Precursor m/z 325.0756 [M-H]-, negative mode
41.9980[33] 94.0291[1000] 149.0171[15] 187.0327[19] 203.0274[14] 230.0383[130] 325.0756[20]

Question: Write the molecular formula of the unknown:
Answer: C16H14N4O2S
Question: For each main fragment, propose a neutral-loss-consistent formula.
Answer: 230.0383 C11H8N3OS-, 41.9980 CNO-
Question: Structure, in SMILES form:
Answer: O=C(c1cc(-c2cccs2)[nH]n1)N1CC(Oc2cccnc2)C1
Question: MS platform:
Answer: Orbitrap ID-X
Question: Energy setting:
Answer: 30% (normalized)
